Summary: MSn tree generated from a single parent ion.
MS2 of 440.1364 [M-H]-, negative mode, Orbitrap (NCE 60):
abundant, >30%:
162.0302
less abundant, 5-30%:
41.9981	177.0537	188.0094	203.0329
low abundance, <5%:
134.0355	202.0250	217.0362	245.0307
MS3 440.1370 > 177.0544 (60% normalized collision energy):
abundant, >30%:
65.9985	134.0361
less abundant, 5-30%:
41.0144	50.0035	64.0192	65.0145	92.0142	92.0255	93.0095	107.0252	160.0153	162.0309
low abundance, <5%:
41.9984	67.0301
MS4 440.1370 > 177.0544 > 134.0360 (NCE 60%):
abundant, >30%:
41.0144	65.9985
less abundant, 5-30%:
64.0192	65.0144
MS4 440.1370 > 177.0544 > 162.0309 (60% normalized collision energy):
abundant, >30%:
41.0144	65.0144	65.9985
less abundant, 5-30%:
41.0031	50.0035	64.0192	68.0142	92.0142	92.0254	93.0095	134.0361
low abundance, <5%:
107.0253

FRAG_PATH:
C21H19FN5O5- -(C13H12FN2O3)-> C8H7N3O2- -(C2H3O)-> C6H4N3O-
C21H19FN5O5- -(C13H12FN2O3)-> C8H7N3O2- -(CH3)-> C7H4N3O2-
Formula	C21H20FN5O5
Smiles	COc1cc2nc(NC(=O)CN3C(=O)NC(C)(c4ccc(F)cc4)C3=O)[nH]c2cc1OC
